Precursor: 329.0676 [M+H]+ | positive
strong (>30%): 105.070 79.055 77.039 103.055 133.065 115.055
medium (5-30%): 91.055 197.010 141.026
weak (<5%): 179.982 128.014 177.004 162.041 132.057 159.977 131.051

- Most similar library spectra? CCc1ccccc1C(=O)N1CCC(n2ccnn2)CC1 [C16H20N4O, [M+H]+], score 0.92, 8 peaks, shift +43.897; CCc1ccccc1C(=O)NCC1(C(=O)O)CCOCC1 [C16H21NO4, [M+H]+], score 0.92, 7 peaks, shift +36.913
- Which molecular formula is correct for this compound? C15H12ClF3N2O
- Key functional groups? alcohol; benzene ring; pyridine; trifluoromethyl; aryl chloride
- Structure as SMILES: OC1Cc2ccccc2C1Nc1ncc(C(F)(F)F)cc1Cl
- Can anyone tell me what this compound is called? (1R,2S)-1-{[3-chloro-5-(trifluoromethyl)pyridin-2-yl]amino}-2,3-dihydro-1H-inden-2-ol
- Instrument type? Bruker timsTOF Pro 2
- Which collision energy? 60 eV
- CCS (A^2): 167.7
